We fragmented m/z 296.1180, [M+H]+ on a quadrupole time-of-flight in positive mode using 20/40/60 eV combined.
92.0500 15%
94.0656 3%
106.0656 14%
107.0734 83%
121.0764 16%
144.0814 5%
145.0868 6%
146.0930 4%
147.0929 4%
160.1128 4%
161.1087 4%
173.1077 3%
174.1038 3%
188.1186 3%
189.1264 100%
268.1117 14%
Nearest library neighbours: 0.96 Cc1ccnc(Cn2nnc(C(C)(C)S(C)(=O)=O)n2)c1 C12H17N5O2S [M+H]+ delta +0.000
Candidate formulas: C20H13N3 (-0.8 ppm), C12H17N5O2S (+1.4 ppm), C10H22N3O3PS (-4.2 ppm), C11H19ClF5N (-6.4 ppm); 29 CHNOPSFCl formulas within 10 ppm
Neutral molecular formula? C12H17N5O2S
What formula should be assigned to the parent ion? C12H18N5O2S+
Deduced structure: Cc1cccnc1Cn1nnc(C(C)(C)S(C)(=O)=O)n1
Name: 2-{[5-(2-methanesulfonylpropan-2-yl)-2H-1,2,3,4-tetrazol-2-yl]methyl}-3-methylpyridine
